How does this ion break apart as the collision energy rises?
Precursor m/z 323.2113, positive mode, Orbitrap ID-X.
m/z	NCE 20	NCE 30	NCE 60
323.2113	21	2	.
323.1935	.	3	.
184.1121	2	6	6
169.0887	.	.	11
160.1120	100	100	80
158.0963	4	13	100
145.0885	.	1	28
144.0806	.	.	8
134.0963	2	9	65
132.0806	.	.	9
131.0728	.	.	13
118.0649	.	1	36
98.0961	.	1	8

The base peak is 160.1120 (C11H14N+) when the collision energy is low and 158.0963 (C11H12N+) when it is high.
Which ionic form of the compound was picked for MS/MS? [M+H]+. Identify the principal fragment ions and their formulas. 169.0887 C12H11N+, 160.1120 C11H14N+, 158.0963 C11H12N+, 145.0885 C10H11N+, 134.0963 C9H12N+, 131.0728 C9H9N+, 118.0649 C8H8N+. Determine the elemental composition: C21H26N2O. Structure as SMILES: OC(CNc1ccc(C)c(C)c1)Cn1c(C)c(C)c2ccccc21.
